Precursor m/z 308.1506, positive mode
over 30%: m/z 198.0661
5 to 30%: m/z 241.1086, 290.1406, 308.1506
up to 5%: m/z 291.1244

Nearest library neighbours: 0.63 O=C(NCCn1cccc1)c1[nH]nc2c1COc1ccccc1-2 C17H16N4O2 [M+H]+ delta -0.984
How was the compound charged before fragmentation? [M+H]+
Enter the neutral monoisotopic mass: 307.1433
Suggest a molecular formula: C17H17N5O
Label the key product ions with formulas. 290.1406 C17H16N5+, 241.1086 C13H13N4O+, 198.0661 C11H8N3O+
Enter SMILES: O=C(NCCn1cccc1)c1cccc(Nc2ncccn2)c1
Instrument: Orbitrap ID-X
Which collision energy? NCE 15%
